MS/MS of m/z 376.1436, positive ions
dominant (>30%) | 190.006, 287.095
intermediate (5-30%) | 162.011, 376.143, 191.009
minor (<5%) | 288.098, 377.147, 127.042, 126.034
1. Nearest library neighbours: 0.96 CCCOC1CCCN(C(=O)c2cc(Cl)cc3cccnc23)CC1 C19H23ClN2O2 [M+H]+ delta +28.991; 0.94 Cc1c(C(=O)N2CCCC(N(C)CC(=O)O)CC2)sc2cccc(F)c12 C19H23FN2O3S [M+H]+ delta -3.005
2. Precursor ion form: [M+H]+
3. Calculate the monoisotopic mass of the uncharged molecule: 375.1350
4. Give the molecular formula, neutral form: C19H22ClN3O3
5. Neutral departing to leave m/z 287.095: C3H7NO2
6. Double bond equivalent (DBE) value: 10
7. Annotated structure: Clc1ccc(C(=O)N2CCCC(N(C)CC(=O)O)CC2)c2ncccc12
8. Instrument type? Bruker timsTOF Pro 2
9. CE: stepped 20/40/60 eV
10. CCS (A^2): 181.5
